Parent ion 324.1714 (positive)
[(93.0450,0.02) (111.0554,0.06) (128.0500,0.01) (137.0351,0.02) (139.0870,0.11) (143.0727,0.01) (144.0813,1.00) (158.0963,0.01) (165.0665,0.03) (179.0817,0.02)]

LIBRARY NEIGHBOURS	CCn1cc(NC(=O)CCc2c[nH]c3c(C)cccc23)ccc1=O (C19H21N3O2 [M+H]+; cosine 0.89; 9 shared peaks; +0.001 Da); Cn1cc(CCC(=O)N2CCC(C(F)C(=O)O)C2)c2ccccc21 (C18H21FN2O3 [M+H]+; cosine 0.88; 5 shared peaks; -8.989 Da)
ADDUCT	[M+H]+
CANDIDATE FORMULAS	C14H24F3N3S (-0.6 ppm), C19H21N3O2 (+2.3 ppm), C9H22FN9OS (-3.3 ppm), C15H27ClFNO3 (-6.9 ppm); 28 CHNOPSFCl formulas within 10 ppm
FORMULA	C19H21N3O2
SMILES	C(=O)(CCc1cn(C)c2ccccc12)Nc1ccc(=O)n(CC)c1
INSTRUMENT	Bruker timsTOF Pro 2
COLLISION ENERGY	40 eV
CCS	175.1
